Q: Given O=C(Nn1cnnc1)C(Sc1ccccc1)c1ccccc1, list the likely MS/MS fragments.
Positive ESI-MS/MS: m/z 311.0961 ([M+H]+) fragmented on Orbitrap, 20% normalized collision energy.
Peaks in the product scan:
173.0821 999 C9H9N4+
201.0769 187 C10H9N4O+
70.0398 100 C2H4N3+
104.0494 26 C7H6N+
